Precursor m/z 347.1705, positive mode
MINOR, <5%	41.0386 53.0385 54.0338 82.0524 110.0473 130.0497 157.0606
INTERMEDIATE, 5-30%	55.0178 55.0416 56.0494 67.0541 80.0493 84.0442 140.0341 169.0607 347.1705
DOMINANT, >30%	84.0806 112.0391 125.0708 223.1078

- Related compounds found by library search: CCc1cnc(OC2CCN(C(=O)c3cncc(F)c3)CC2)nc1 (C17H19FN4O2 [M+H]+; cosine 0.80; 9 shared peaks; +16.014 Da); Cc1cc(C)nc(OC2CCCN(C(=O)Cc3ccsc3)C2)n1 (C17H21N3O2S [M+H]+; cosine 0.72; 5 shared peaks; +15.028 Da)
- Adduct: [M+H]+
- Neutral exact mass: 346.1641
- Which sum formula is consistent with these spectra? C17H22N4O4
- Which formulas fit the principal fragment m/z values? 223.1078 C11H15N2O3+; 140.0341 C6H6NO3+; 125.0708 C6H9N2O+; 112.0391 C5H6NO2+; 84.0806 C5H10N+; 84.0442 C4H6NO+; 67.0541 C5H7+; 55.0416 C3H5N+
- Informative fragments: 84.0806 = tetrahydropyridinium (piperidine type)
- Double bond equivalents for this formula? 9
- Identify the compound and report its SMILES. C1CC(=O)N(CC(=O)N2CCC(Oc3ncc(CC)cn3)CC2)C1=O
- Instrument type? Orbitrap ID-X, MSn scans merged into one pseudo-MS2
- CE: stepped or merged NCE 20/30/40/60
